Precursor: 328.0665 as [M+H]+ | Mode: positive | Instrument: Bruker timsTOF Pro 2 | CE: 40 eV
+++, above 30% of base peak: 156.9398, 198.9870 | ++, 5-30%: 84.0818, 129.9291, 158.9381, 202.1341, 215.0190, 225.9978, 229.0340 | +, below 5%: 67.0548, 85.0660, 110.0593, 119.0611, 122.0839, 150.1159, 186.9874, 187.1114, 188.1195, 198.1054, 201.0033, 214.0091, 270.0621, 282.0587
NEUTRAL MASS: 327.0582
PRECURSOR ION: C13H19BrN3O2+
FRAGMENTS: 198.9870 C7H8BrN2+; 156.9398 C4H2BrN2+; 84.0818 C5H10N+
FORMULA: C13H18BrN3O2
RDBE: 6
GROUPS: amide; alcohol; pyrimidine; aryl bromide
SMILES: CC(C)c1ncc(Br)c(C(=O)NC2(CCO)CC2)n1
